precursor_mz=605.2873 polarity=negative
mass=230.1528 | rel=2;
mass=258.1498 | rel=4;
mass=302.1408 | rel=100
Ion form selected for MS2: [2M-H]-
Enter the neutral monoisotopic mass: 303.1471
Proposed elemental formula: C17H21NO4
Assigned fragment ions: 302.1408 C17H20NO4-, 258.1498 C16H20NO2-
In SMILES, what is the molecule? COc1ccccc1C(=O)N1CCC(C(=O)O)C2CCCC21
Chemical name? 1-(2-methoxybenzoyl)-octahydro-1H-cyclopenta[b]pyridine-4-carboxylic acid
MS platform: Bruker timsTOF Pro 2
CE: 20/40/60 eV combined
Collision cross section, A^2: 244.5
